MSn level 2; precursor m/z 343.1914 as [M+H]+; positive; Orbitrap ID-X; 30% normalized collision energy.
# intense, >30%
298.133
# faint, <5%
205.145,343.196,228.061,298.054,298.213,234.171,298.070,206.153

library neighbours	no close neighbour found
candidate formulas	C14H26N6O2S (+1.0 ppm), C21H26O4 (+3.0 ppm), C11H24F2N6O4 (+4.1 ppm), C13H30N2O6S (+4.9 ppm); 22 CHNOPSFCl formulas within 5 ppm
formula	C14H26N6O2S
fragments	298.133 C12H20N5O2S+; 205.145 C11H17N4+
class	Organonitrogen compounds / Amines
smiles	Cc1cc(N2CCCCC2)nc(NCCNS(=O)(=O)N(C)C)n1
